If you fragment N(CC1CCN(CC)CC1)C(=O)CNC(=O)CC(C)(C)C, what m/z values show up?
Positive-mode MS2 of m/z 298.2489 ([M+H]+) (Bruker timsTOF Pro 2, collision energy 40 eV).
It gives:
98.0968 = 0.04 "C6H12N+"; 99.0809 = 0.11 "C6H11O+"; 124.1127 = 0.04 "C8H14N+"
126.1283 = 1.00 "C8H16N+"; 143.1545 = 0.04 "C8H19N2+"; 153.1388 = 0.06 "C9H17N2+"
155.1185 = 0.05 "C8H15N2O+"; 200.1765 = 0.53 "C10H22N3O+"
CCS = 169.6
